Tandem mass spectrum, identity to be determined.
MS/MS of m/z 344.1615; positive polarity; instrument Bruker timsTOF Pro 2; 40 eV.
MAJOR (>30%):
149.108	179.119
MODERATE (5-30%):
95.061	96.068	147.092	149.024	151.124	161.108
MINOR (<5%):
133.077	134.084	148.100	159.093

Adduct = [M+H]+
Formula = C18H21N3O4
Smiles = Cn1ccnc1C(NC(=O)c1cccc2c1OCO2)C1CCOCC1
